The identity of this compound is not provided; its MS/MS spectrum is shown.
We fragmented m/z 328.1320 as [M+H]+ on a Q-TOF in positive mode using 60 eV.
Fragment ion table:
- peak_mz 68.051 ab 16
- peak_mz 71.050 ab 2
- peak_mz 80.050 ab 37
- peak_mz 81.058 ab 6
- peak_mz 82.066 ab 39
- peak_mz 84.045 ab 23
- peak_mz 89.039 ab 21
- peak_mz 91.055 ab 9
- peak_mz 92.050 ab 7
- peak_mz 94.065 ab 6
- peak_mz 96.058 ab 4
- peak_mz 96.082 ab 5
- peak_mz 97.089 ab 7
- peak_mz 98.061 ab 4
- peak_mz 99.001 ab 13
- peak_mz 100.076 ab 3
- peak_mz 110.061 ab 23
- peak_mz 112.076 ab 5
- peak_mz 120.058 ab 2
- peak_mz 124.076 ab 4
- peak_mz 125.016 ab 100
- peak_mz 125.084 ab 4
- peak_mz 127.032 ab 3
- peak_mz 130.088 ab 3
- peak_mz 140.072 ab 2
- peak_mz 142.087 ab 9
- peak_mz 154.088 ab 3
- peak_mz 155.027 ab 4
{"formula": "C16H22ClNO4", "smiles": "C(Oc1ccc(Cl)cc1C)C(=O)N1CC(OC)CC1COC"}
